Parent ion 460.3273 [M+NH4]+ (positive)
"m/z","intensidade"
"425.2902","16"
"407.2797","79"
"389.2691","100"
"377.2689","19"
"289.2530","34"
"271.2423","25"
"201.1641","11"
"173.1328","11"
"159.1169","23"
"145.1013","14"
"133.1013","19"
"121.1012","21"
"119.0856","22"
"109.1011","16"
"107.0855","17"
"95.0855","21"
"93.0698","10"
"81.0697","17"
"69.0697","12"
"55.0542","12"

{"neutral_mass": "442.2931", "formula": "C24H42O7", "precursor_ion": "C24H46NO7+", "fragments": "407.2797 C24H39O5+, 389.2691 C24H37O4+, 289.2530 C20H33O+, 271.2423 C20H31+, 159.1169 C12H15+, 121.1012 C9H13+, 119.0856 C9H11+, 95.0855 C7H11+", "smiles": "CC(CCOC(=O)CCC(=O)O)CCC1(C)C(C)CCC2(C)C1CC(O)C(O)C2(C)O", "instrument": "Orbitrap ID-X, MSn scans merged into one pseudo-MS2", "collision_energy": "NCE 15/20/40/60 merged"}
